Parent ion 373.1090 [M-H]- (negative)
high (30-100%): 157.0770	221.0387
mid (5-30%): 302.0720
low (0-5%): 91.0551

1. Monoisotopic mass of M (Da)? 374.1161
2. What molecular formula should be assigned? C16H18N6O3S
3. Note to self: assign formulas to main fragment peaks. 302.0720 C13H12N5O2S-, 221.0387 C10H9N2O2S-, 157.0770 C10H9N2-
4. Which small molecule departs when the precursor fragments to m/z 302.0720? C3H5NO
5. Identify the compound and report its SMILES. NC(=O)CCn1ccc(NS(=O)(=O)c2cnn(Cc3ccccc3)c2)n1
6. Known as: 3-[3-(1-benzyl-1H-pyrazole-4-sulfonamido)-1H-pyrazol-1-yl]propanamide
7. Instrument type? Bruker timsTOF Pro 2
8. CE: 40 eV
9. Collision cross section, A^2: 185.8
